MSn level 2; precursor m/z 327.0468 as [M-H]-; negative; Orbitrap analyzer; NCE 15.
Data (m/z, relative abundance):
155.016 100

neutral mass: 328.0551
candidate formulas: C15H15Cl2FN2O (-1.4 ppm), C13H16N2O4S2 (-3.3 ppm), C11H15F3N2O2S2 (+4.2 ppm); 50 CHNOPSFCl formulas within 5 ppm
formula: C13H16N2O4S2
rdbe: 7
smiles: C1C(=NNS(=O)(=O)c2ccc(C)cc2)CSC1C(=O)OC
